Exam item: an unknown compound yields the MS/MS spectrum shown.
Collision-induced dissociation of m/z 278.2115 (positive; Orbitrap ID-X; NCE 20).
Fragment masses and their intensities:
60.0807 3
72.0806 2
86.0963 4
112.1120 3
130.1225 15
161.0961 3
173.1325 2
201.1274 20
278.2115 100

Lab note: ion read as [M+H]+, so M = 278.2115 - 1.0073 = 277.2042 Da.
The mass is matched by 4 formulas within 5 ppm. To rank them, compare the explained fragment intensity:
C17H27NO2 +0.2 ppm, 61%
C12H28ClN5 +3.2 ppm, 61%
C14H28FNO3 -4.0 ppm, 51%
C10H27N7S -2.3 ppm, 22%
The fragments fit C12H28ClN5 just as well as C17H27NO2, but the true formula is C17H27NO2 (+0.2 ppm, RDBE 5).
Product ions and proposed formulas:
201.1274 C14H17O+, loss of C3H11NO
130.1225 C7H16NO+, loss of C10H12O
86.0963 C5H12N+, loss of C12H16O2
Cleavage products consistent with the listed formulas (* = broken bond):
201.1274 *C(C)C(*)COc1ccc(C)c2c1CCC2
130.1225 *CC(O)C(C)NC(C)C
86.0963 *C(C)NC(C)C
Our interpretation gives Zenidolol (C17H27NO2): Cc1ccc(OCC(O)C(C)NC(C)C)c2c1CCC2
